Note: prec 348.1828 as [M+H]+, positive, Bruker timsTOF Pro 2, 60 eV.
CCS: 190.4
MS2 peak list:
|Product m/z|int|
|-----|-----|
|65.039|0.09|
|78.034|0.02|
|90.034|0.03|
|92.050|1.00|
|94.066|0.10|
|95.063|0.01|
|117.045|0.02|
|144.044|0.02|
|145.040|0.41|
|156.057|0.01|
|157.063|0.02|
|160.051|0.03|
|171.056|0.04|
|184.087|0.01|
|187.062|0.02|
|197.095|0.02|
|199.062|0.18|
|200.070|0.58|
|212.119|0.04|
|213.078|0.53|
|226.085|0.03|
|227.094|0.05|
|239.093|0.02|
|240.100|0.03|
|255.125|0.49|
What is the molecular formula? C20H21N5O. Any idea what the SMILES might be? Cc1cccc(C(=O)Nc2cccc(-c3nnc4n3CCCCC4)c2)n1.
